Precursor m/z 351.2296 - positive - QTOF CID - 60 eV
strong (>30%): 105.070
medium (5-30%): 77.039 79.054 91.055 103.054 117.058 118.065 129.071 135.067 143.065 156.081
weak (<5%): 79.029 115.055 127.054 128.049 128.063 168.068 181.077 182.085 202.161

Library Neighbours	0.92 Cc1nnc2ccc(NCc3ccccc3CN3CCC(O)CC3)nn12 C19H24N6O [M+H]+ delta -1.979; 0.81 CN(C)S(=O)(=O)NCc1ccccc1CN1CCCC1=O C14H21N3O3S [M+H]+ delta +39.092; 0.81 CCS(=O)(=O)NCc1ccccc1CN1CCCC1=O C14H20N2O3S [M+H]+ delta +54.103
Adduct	[M+H]+
Neutral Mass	350.2219
Candidate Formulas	C20H26N6 (+1.2 ppm), C12H27F5N6 (+1.7 ppm), C16H32ClFN4O (-7.3 ppm), C14H31ClN6O2 (+7.5 ppm), C20H31FN2S (+8.9 ppm); 27 CHNOPSFCl formulas within 10 ppm
Formula	C20H26N6
Diagnostic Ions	91.055 = benzyl/tropylium; 77.039 = phenyl
Groups	tertiary amine; benzene ring; piperidine
Smiles	Cc1nnc2ccc(NCc3ccccc3CN3CCCC(C)C3)nn12
Name	3-methyl-N-({2-[(3-methylpiperidin-1-yl)methyl]phenyl}methyl)-[1,2,4]triazolo[4,3-b]pyridazin-6-amine
